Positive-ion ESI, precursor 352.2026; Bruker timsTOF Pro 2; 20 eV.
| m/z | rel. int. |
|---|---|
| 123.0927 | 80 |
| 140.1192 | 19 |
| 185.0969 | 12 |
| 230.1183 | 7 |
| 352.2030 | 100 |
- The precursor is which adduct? [M+H]+
- Neutral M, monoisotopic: 351.1947
- What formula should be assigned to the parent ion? C21H26N3O2+
- Peak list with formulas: 230.1183 C14H16NO2+; 185.0969 C13H13O+; 140.1192 C7H14N3+; 123.0927 C7H11N2+
- What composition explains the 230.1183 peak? C14H16NO2+
- Neutral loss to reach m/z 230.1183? C7H10N2
- Elemental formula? C21H25N3O2
- Unsaturation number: 11
- Identify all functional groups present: amide; methoxy; benzene ring; imidazole
- Structural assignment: COc1ccc2cc(C(C)C(=O)NC(c3ncc[nH]3)C(C)C)ccc2c1
